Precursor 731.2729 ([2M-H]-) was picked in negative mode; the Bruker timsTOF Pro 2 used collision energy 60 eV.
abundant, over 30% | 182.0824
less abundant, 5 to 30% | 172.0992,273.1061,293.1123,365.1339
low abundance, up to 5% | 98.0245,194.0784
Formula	C15H21F3N2O5
Groups	carboxylic acid; amide; lactam; trifluoromethyl
Smiles	O=C(O)CCN(CC1CCCO1)C(=O)C1CC(=O)N(CC(F)(F)F)C1
